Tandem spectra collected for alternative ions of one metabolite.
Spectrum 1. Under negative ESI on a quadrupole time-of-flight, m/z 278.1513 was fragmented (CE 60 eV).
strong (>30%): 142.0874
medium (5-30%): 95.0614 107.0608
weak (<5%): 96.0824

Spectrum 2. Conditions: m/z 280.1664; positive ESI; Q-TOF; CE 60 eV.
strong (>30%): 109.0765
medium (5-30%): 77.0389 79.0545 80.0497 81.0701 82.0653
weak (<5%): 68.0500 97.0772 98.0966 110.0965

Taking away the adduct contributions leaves 279.1586 from 278.1513 as [M-H]-, 279.1591 from 280.1664 as [M+H]+.
Which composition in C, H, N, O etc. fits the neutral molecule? C14H21N3O3
What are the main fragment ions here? from the [M-H]- precursor, 142.0874 C7H12NO2-; 107.0608 C6H7N2-; 95.0614 C5H7N2-
Best-matching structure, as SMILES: C1(NC(=O)Cn2nc(C)cc2C)(C(=O)O)CCCCC1
